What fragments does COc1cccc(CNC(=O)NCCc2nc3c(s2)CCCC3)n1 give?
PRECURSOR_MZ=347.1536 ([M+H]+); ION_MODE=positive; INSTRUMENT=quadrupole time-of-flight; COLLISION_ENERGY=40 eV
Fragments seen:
122.060: 81
139.087: 16
153.061: 9
154.069: 15
165.066: 15
166.069: 56
183.096: 8
209.075: 100
